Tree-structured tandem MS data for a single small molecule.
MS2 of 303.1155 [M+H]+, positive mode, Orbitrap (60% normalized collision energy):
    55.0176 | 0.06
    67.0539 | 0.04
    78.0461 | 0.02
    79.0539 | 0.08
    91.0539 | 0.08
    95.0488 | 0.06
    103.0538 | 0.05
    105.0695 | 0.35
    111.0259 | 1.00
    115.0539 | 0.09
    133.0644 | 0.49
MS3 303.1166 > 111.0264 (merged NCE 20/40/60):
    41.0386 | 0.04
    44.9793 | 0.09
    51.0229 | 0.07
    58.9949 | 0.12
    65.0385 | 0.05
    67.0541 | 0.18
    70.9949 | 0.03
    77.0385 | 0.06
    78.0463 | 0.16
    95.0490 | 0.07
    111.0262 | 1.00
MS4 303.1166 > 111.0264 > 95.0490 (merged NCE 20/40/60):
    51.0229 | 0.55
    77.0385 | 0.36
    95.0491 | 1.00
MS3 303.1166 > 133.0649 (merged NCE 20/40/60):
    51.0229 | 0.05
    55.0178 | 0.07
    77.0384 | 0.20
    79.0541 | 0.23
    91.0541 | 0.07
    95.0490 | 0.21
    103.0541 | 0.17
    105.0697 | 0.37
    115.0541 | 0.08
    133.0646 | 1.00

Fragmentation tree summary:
C16H19N2O2S+ -(C10H12N2O2)-> C6H7S+
C16H19N2O2S+ -(C7H10N2OS)-> C9H9O+
{"formula": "C16H18N2O2S", "name": "1-[(1R,2S)-2-hydroxy-2,3-dihydro-1H-inden-1-yl]-3-[(5-methylthiophen-2-yl)methyl]urea", "smiles": "Cc1ccc(CNC(=O)NC2c3ccccc3CC2O)s1"}
